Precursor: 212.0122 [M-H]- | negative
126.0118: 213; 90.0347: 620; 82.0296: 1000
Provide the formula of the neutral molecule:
C9H8ClNO3
Major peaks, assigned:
126.0118 C6H5ClN-, 90.0347 C6H4N-
From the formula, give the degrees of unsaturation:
6
Best-matching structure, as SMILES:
OC(=O)c1ccc(NC(C)=O)cc1Cl
MS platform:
Orbitrap ID-X
CE:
NCE 60%
